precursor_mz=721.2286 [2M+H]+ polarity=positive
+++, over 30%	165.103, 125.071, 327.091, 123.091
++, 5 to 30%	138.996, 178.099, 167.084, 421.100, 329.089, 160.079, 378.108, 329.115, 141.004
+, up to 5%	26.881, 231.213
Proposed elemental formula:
C16H17ClN6O2
SMILES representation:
O=C1CC2CCC(CN1)N2C(=O)Cn1nnc(-c2ccc(Cl)cc2)n1
Molecule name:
9-{2-[5-(4-chlorophenyl)-2H-1,2,3,4-tetrazol-2-yl]acetyl}-3,9-diazabicyclo[4.2.1]nonan-4-one
Instrument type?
Bruker timsTOF Pro 2
Which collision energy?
60 eV
Collision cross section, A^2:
249.8
